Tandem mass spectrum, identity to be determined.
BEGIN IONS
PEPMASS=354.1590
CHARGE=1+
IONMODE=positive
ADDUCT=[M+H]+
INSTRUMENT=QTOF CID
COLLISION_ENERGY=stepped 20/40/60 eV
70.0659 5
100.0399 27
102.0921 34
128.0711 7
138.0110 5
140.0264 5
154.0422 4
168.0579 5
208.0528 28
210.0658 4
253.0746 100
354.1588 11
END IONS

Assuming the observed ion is [M+H]+, M is 354.1590 - 1.0073 = 353.1517 Da.
Formula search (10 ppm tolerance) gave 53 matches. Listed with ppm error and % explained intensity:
C13H17F2N9O -2.0 ppm, 88%
C17H24ClN3O3 +3.1 ppm, 100%
C16H24N3O4P +3.6 ppm, 100%
C15H20FN5O4 +5.1 ppm, 100%
C11H25ClN7O2P +6.0 ppm, 96%
Fragment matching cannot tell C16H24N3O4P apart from C17H24ClN3O3; the correct formula is C17H24ClN3O3 (+3.1 ppm, RDBE 7).
Which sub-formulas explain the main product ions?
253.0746 C12H14ClN2O2+, loss of C5H11NO
208.0528 C11H11ClNO+, loss of C6H14N2O2
168.0579 C9H11ClN+, loss of C8H14N2O3
138.0110 C7H5ClN+, loss of C10H20N2O3
128.0711 C6H10NO2+, loss of C11H15ClN2O
102.0921 C5H12NO+, loss of C12H13ClN2O2
100.0399 C4H6NO2+, loss of C13H19ClN2O
Structural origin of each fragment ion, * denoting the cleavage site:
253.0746 *C(=O)NCC1CN(c2ccc(Cl)cc2)CCO1
208.0528 *CC1CN(c2ccc(Cl)cc2)CCO1
168.0579 *CCN(C*)c1ccc(Cl)cc1
128.0711 *C(=O)N1CCC(OC)C1
Spectrum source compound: COC1CCN(C(=O)NCC2CN(c3ccc(Cl)cc3)CCO2)C1, C17H24ClN3O3.
